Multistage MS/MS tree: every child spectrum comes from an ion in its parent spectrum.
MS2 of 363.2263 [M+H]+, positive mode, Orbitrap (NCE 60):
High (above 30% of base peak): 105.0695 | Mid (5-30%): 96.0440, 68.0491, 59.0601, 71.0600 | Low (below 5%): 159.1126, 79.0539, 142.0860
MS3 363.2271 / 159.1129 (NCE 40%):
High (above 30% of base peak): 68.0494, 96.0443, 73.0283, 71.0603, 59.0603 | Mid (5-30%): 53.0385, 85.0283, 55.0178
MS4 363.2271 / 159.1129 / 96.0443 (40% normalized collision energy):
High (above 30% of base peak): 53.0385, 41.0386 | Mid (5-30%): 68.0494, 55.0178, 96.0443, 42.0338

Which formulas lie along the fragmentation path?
C20H31N2O4+, minus C13H16O2 gives C7H15N2O2+, minus C2H9NO gives C5H6NO+
Provide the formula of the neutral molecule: C20H30N2O4. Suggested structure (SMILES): CCOC(=O)C1CN(C(=O)OC(C)(C)C)CC1NC(C)c1ccccc1.
